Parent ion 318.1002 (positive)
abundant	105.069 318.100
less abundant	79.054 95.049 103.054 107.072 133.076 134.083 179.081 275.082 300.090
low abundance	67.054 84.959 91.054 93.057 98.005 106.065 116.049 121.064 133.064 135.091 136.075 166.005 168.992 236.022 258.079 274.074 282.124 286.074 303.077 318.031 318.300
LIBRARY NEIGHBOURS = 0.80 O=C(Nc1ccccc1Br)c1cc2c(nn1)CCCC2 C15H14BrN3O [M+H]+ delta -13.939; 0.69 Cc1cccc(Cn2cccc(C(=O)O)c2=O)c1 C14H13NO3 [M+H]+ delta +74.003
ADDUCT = [M+H]+
NEUTRAL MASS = 317.0931
FORMULA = C16H16ClN3O2
PRECURSOR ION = C16H17ClN3O2+
NAME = N-(5-Chloro-2-methoxyphenyl)-5,6,7,8-tetrahydrocinnoline-3-carboxamide
SMILES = COc1ccc(Cl)cc1NC(=O)c1cc2c(nn1)CCCC2
INSTRUMENT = Orbitrap ID-X
COLLISION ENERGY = NCE 20/45/60 merged
